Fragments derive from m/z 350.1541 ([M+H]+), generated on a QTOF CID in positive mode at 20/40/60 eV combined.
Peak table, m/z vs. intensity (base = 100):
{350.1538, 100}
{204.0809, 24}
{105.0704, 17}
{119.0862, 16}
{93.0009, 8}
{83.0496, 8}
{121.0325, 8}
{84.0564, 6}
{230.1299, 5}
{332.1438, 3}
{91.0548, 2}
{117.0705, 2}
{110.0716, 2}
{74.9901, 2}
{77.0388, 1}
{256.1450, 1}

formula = C17H23N3O3S
smiles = c1(C)cccc(CCC(=O)Nc2cnn(CCS(=O)(=O)CC)c2)c1
